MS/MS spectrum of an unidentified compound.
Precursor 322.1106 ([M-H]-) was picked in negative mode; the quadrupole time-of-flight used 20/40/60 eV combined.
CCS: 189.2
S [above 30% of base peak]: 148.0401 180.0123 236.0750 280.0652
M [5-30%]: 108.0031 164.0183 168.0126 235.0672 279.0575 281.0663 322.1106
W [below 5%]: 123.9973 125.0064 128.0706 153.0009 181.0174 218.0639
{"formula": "C16H21NO4S", "name": "3-methyl-1-[4-(propane-2-sulfinyl)benzoyl]pyrrolidine-3-carboxylic acid", "smiles": "CC(C)S(=O)c1ccc(C(=O)N2CCC(C)(C(=O)O)C2)cc1"}
